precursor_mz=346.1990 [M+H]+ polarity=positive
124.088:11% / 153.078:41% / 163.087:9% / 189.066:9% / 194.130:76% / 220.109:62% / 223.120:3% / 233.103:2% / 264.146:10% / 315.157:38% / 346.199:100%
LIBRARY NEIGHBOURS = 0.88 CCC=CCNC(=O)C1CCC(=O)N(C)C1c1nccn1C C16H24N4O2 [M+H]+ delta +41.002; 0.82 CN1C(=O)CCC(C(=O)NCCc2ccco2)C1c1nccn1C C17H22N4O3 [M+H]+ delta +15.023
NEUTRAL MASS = 345.1913
CANDIDATE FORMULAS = C16H23N7O2 (+1.2 ppm), C21H28FNS (-2.7 ppm), C15H27N3O6 (+5.0 ppm), C11H29FN5O4P (-6.9 ppm), C9H28FN9S2 (+7.0 ppm); 32 CHNOPSFCl formulas within 10 ppm
FORMULA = C16H23N7O2
SMILES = C(=O)(Nc1nc(C)nn1CC)C1CCC(=O)N(C)C1c1nccn1C
INSTRUMENT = Bruker timsTOF Pro 2
COLLISION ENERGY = 20 eV
CCS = 185.5
